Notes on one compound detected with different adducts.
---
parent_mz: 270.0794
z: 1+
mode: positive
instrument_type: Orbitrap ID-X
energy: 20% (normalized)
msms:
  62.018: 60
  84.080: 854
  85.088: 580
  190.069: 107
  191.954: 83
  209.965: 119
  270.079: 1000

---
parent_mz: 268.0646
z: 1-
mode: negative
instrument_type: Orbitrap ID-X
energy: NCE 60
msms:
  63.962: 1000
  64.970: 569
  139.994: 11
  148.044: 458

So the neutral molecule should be 269.0721 from 270.0794 as [M+H]+; 269.0719 from 268.0646 as [M-H]-.
Q: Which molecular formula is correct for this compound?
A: C12H15NO4S
Q: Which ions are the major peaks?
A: from the [M+H]+ precursor, 190.069 C11H12NS+, 85.088 C5H11N+, 84.080 C5H10N+
Q: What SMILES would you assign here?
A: O=C(O)c1cccc(S(=O)(=O)N2CCCCC2)c1
